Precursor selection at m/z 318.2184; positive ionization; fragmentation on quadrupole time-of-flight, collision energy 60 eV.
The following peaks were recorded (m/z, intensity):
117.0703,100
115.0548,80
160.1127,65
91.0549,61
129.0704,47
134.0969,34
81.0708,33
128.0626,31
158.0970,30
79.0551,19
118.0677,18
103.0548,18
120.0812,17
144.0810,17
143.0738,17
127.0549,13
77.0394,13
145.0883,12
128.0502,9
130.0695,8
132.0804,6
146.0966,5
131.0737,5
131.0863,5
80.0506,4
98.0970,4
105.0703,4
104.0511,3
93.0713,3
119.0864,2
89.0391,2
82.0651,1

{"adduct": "[M+H]+", "formula": "C18H27N3O2", "groups": "alcohol; tertiary amine; urea; benzene ring; pyrrolidine", "smiles": "CN1CCC(NC(=O)NC2CCCCC2O)C1c1ccccc1", "name": "1-(2-hydroxycyclohexyl)-3-(1-methyl-2-phenylpyrrolidin-3-yl)urea"}
